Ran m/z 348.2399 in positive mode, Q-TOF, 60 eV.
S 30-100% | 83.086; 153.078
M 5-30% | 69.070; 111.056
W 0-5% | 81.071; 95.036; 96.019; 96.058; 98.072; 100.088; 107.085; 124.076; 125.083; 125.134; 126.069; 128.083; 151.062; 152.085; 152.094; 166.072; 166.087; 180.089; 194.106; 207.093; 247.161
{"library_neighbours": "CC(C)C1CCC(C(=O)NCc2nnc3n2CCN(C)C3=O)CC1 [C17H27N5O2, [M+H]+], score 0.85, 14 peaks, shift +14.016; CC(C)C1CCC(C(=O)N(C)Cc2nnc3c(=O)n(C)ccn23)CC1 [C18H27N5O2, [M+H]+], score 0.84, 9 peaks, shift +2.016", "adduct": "[M+H]+", "neutral_mass": "347.2321", "formula": "C18H29N5O2", "fragments": "180.089 C7H10N5O+, 153.078 C6H9N4O+, 125.083 C5H9N4+, 83.086 C6H11+, 69.070 C5H9+", "rdbe": "7", "groups": "amide, lactam", "smiles": "CCC(CC1CCCC1)C(=O)N(C)Cc1nnc2n1CCN(C)C2=O"}
